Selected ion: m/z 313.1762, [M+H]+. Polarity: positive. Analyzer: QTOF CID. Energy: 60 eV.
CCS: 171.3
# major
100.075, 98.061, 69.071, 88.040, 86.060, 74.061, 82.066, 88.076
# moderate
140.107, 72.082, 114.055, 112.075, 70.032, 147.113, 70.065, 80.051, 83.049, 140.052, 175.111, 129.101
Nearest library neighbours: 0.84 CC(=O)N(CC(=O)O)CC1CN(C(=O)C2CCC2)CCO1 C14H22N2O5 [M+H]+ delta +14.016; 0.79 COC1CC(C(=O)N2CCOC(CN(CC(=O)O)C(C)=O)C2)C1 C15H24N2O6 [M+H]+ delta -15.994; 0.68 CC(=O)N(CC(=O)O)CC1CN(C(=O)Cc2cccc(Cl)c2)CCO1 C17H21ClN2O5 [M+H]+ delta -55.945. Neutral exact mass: 312.1685. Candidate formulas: C14H30FO2PS (+0.3 ppm), C15H24N2O5 (+1.3 ppm), C13H21FN6O2 (-6.7 ppm); 28 CHNOPSFCl formulas within 10 ppm. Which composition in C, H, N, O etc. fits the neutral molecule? C15H24N2O5. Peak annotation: 100.075 C5H10NO+; 98.061 C5H8NO+; 88.076 C4H10NO+; 88.040 C3H6NO2+; 86.060 C4H8NO+; 82.066 C5H8N+; 74.061 C3H8NO+; 69.071 C5H9+. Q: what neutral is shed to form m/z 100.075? C10H15NO4. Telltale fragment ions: 100.075 = methylene-morpholinium. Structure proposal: CC(=O)N(CC(=O)O)CC1CN(C(=O)C2CC(C)C2)CCO1.
